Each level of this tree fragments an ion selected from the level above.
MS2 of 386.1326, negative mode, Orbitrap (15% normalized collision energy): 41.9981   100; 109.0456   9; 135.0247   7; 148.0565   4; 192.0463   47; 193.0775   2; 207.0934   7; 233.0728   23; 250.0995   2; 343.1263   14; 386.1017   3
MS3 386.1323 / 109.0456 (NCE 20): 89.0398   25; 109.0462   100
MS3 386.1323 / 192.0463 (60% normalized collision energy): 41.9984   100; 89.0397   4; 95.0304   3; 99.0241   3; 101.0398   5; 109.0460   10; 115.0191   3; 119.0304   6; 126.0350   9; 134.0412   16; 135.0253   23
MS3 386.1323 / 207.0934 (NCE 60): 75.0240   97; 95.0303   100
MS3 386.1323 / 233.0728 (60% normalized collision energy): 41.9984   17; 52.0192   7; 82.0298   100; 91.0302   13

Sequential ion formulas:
C20H18F2N3O3-, minus C13H12FN3O3 gives C7H6F-
C20H18F2N3O3-, minus C10H11FN2O gives C10H7FNO2-
C20H18F2N3O3-, minus C9H6FNO2 gives C11H12FN2O-
C20H18F2N3O3-, minus C8H8FNO gives C12H10FN2O2-
ADDUCT	[M-H]-
FORMULA	C20H19F2N3O3
SMILES	O=C(Cc1cccc(F)c1)NCC(=O)N1CCNC(=O)C1c1ccccc1F
